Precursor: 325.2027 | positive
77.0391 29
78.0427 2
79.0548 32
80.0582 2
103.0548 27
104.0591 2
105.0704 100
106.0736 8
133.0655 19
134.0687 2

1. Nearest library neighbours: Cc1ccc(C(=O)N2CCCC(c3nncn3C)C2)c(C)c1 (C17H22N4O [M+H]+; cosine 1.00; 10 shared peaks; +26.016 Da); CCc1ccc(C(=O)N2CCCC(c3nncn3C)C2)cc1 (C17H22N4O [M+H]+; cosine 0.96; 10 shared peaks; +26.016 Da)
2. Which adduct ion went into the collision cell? [M+H]+
3. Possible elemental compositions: C11H26ClFN8 (+0.4 ppm), C16H33FOS2 (-0.8 ppm), C19H24N4O (+1.3 ppm), C15H32O5S (-5.0 ppm); 24 CHNOPSFCl formulas within 10 ppm
4. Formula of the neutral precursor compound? C19H24N4O
5. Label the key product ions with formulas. 105.0704 C8H9+, 103.0548 C8H7+, 77.0391 C6H5+
6. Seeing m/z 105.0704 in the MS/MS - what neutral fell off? C11H16N4O
7. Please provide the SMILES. Cc1cc(C)cc(C(=O)N2CCC(c3n[nH]c(C4CC4)n3)CC2)c1
8. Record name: 4-(5-cyclopropyl-1H-1,2,4-triazol-3-yl)-1-(3,5-dimethylbenzoyl)piperidine
9. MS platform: Bruker timsTOF Pro 2
10. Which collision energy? 60 eV
11. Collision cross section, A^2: 183.0
